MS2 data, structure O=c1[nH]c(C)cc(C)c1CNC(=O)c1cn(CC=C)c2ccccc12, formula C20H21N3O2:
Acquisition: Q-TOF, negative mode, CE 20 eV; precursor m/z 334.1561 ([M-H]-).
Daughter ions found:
334.1567 33% / 199.0877 100% / 134.0618 16% / 122.0615 6%
CCS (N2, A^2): 190.5
